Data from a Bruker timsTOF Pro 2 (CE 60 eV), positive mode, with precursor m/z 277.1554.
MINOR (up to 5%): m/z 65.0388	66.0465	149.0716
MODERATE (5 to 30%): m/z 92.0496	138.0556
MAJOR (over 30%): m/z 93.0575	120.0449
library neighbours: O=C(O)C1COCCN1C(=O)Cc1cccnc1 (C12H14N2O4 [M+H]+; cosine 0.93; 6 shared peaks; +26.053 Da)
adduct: [M+H]+
formula: C15H20N2O3
smiles: c1ccc(CC(=O)N(CC(=O)O)C2CCCCC2)cn1
